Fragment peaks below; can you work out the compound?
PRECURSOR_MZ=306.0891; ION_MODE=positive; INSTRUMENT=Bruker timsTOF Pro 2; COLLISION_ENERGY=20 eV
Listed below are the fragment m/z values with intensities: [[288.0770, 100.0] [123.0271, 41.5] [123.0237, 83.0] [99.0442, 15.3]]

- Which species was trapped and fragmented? [M+H]+
- Monoisotopic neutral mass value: 305.0812
- Which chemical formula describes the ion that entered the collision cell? C14H13FN3O4+
- For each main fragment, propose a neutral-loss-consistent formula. 288.0770 C14H11FN3O3+; 99.0442 C5H7O2+
- What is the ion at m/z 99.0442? C5H7O2+
- What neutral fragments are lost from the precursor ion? H2O (water) to 288.0770
- Predicted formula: C14H12FN3O4
- What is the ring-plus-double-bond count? 10
- Which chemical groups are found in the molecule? carboxylic acid; amide; benzene ring; aryl fluoride
- Structure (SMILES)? O=C(NC1CC(C(=O)O)C1)c1noc(-c2cccc(F)c2)n1
